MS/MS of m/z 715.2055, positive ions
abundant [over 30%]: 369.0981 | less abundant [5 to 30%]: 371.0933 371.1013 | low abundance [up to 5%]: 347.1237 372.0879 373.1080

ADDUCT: [2M+Na]+
FORMULA: C18H19ClN2O3
INSTRUMENT: Bruker timsTOF Pro 2
COLLISION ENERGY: 20 eV
CCS: 255.2
